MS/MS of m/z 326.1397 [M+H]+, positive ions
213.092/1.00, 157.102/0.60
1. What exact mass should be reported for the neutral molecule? 325.1314
2. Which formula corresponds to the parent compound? C19H19NO4
3. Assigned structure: Cc1ccc(OC(C)C(=O)Oc2ccc3c(c2)CCC(=O)N3)cc1
4. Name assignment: 2-oxo-1,2,3,4-tetrahydroquinolin-6-yl 2-(4-methylphenoxy)propanoate
5. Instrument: Bruker timsTOF Pro 2
6. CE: 40 eV
7. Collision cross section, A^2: 180.5
